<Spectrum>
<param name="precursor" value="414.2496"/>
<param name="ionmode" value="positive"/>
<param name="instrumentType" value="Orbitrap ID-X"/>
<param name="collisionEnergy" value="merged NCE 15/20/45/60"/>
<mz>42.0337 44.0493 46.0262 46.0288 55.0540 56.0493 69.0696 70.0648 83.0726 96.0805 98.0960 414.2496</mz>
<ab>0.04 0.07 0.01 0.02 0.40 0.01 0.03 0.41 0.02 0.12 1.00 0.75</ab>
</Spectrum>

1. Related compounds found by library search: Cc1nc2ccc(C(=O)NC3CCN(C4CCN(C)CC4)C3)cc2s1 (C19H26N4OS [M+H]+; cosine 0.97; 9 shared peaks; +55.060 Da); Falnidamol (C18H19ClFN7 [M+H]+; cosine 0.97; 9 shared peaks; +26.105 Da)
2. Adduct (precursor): [M+H]+
3. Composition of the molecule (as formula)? C22H31N5O3
4. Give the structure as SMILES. CCn1c(=O)[nH]c2cc(C(=O)N(C)C3CCN(C4CCN(C)CC4)C3)ccc2c1=O
